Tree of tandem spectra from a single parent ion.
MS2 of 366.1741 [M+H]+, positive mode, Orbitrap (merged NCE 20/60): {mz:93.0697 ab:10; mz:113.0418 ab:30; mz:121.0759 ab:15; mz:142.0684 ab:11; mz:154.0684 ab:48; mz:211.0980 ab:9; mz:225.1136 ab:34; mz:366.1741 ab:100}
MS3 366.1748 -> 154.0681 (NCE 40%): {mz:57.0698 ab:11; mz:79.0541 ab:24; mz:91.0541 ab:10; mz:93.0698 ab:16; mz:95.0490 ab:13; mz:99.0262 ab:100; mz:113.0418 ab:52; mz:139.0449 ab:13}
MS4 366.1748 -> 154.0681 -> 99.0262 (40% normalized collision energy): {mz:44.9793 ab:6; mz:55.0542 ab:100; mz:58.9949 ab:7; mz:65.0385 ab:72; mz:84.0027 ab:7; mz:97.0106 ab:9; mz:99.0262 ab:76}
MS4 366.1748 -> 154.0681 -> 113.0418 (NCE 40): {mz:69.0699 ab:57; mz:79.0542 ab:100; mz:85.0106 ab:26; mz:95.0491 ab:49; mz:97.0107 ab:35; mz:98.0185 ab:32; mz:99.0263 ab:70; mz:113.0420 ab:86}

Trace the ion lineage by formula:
C20H24N5S+ -(C12H12N4)-> C8H12NS+ -(C3H5N)-> C5H7S+
C20H24N5S+ -(C12H12N4)-> C8H12NS+ -(C2H3N)-> C6H9S+
Q: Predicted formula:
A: C20H23N5S
Q: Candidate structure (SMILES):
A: CC(C)(C)c1csc(CNc2nc(-c3cccnc3)nc3c2CCC3)n1
